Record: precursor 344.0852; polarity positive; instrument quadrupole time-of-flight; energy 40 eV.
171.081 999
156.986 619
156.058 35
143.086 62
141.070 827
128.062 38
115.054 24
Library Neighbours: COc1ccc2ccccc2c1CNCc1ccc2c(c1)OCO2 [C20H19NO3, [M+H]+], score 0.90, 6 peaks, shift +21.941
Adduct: [M+H]+
Formula: C19H15ClFNO2
Precursor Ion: C19H16ClFNO2+
Fragments: 171.081 C12H11O+, 156.986 C7H3ClFO+, 141.070 C11H9+, 128.062 C10H8+
Smiles: COc1ccc2ccccc2c1CNC(=O)c1ccc(F)cc1Cl
